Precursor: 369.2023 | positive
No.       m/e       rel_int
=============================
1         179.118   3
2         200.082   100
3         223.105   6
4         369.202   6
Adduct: [M+H]+
Formula: C19H24N6O2
Fragments: 200.082 C11H10N3O+
Groups: amide, urea, pyridine, piperidine, pyrazole
Smiles: Cc1cc(C)n(-c2ccc(C(=O)N3CCC(N4CCNC4=O)CC3)cn2)n1
Instrument: Orbitrap ID-X
Collision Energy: NCE 30
